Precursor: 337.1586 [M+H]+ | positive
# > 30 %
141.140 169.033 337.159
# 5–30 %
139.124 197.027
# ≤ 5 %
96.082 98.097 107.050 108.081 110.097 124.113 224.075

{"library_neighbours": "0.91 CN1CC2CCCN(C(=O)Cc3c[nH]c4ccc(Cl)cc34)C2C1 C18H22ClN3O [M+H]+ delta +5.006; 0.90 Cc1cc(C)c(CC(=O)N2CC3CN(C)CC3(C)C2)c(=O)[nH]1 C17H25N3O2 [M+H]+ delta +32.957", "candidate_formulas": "C17H24N2O3S (+1.7 ppm), C9H20F4N6O3 (-5.9 ppm), C16H27Cl2FN2 (-6.6 ppm), C8H23F2N6O4P (+8.0 ppm); 50 CHNOPSFCl formulas within 10 ppm", "formula": "C17H24N2O3S", "precursor_ion": "C17H25N2O3S+", "name": "rac-1-[(3aR,6aS)-3a,5-dimethyl-octahydropyrrolo[3,4-c]pyrrol-2-yl]-2-(2-methanesulfonylphenyl)ethan-1-one", "smiles": "CN1CC2CN(C(=O)Cc3ccccc3S(C)(=O)=O)CC2(C)C1", "instrument": "Bruker timsTOF Pro 2", "collision_energy": "40 eV", "ccs": "174.2"}
